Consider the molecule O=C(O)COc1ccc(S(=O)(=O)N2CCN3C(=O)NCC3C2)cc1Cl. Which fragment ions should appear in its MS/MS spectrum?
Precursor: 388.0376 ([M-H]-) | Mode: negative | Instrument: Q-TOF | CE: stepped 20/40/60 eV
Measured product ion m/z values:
[
• mz 125.988 abund 14
• mz 141.983 abund 11
• mz 189.951 abund 11
• mz 330.032 abund 100 "C12H13ClN3O4S-"
]
